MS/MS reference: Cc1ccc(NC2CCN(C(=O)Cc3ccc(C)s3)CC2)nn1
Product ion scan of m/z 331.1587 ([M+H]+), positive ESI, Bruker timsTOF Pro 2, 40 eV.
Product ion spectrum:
111.0266[100%] [C6H7S+]  84.0810[69%] [C5H10N+]  110.0717[68%] [C5H8N3+]  139.0213[17%] [C7H7OS+]  193.1452[15%] [C10H17N4+]  176.1187[9%] [C10H14N3+]  122.0718[8%] [C6H8N3+]  82.0651[8%] [C5H8N+]
Collision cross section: 170.6
